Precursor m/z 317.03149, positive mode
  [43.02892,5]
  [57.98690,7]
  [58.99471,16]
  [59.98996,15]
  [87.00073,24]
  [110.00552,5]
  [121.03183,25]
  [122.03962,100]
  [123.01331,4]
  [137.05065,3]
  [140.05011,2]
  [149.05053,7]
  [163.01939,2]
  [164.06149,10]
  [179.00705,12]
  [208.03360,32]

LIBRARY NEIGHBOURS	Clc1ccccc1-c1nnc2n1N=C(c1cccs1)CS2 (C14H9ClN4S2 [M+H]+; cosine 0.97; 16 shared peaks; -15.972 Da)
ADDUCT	[M+H]+
FORMULA	C14H9FN4S2
PRECURSOR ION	C14H10FN4S2+
FRAGMENTS	208.03360 C9H7FN3S+, 179.00705 C8H4FN2S+, 164.06149 C8H7FN3+
RDBE	12
SMILES	s1cccc1C1=Nn2c(nnc2-c2ccc(F)cc2)SC1
INSTRUMENT	Orbitrap ID-X
COLLISION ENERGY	60% (normalized)
